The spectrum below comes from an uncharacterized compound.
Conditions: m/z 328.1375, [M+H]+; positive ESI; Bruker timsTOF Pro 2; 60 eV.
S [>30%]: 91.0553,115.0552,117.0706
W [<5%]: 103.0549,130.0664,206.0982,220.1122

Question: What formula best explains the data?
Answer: C19H21NO2S
Question: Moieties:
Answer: amide; benzene ring
Question: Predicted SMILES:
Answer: Cc1c(CS(C)=O)cccc1NC(=O)C1(c2ccccc2)CC1
